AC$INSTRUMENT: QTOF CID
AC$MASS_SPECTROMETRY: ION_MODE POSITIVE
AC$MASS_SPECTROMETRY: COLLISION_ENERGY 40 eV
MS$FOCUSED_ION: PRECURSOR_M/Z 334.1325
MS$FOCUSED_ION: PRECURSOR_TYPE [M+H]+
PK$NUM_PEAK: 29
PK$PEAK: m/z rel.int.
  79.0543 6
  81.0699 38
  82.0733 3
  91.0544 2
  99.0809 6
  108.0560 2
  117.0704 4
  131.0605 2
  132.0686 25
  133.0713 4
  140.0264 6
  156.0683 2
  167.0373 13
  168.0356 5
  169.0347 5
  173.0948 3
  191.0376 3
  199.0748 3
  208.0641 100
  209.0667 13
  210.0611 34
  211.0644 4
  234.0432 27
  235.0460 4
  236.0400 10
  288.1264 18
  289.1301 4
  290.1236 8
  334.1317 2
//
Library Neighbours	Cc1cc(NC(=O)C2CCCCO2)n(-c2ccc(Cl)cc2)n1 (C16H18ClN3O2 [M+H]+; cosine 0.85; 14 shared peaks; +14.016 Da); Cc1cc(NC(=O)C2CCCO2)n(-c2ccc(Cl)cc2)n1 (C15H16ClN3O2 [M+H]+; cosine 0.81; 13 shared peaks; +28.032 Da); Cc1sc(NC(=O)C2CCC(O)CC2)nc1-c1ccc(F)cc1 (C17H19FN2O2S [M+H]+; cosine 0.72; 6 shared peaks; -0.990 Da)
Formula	C17H20ClN3O2
Fragments	288.1264 C16H19ClN3+, 234.0432 C11H9ClN3O+, 208.0641 C10H11ClN3+, 99.0809 C6H11O+, 81.0699 C6H9+
Smiles	Cc1cc(NC(=O)C2CCC(C)(C)O2)n(-c2ccc(Cl)cc2)n1
